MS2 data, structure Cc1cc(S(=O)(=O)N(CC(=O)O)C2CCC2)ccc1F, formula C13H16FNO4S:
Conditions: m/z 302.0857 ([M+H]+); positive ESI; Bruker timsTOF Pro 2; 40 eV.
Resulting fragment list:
Tall (>30%): [109.0456 [C7H6F+] 173.0074 [C7H6FO2S+]]
Medium (5-30%): [83.0300 137.0515 [C4H11NO2S+]]
Short (<5%): [127.0556]
Ion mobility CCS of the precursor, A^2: 168.4
